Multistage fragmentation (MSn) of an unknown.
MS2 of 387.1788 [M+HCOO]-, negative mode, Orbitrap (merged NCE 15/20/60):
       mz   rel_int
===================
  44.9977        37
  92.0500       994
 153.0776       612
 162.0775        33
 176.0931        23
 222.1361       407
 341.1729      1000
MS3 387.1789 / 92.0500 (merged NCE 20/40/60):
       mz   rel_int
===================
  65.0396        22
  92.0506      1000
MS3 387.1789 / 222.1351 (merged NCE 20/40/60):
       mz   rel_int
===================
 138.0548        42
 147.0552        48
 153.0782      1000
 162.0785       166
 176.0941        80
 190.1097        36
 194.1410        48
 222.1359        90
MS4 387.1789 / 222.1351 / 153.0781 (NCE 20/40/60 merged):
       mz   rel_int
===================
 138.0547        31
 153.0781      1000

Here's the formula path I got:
C18H23N6O4-, minus C12H17N5O4 gives C6H6N-
C18H23N6O4-, minus C8H7NO3 gives C10H16N5O-
Question: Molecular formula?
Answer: C17H22N6O2
Question: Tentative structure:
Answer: CN(C)c1nc(N2CCOCC2)ncc1NC(=O)Nc1ccccc1
